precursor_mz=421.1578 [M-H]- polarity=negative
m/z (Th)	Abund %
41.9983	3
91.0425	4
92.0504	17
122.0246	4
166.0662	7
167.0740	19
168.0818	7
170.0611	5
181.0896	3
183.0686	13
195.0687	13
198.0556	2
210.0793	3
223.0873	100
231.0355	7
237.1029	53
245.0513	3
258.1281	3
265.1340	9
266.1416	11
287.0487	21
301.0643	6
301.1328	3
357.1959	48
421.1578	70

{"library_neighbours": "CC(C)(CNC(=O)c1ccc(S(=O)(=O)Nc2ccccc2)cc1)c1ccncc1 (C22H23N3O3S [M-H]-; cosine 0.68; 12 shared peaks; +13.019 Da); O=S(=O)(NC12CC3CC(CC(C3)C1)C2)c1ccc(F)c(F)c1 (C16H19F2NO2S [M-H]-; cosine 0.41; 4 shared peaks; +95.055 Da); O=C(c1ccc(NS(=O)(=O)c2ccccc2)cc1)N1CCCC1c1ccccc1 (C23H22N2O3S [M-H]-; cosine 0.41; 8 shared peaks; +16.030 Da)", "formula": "C24H26N2O3S", "precursor_ion": "C24H25N2O3S-", "rdbe": "13", "smiles": "c1cc(S(=O)(=O)Nc2ccccc2)ccc1C(=O)N(CCCC)Cc1ccccc1", "instrument": "Orbitrap ID-X", "collision_energy": "NCE 45"}
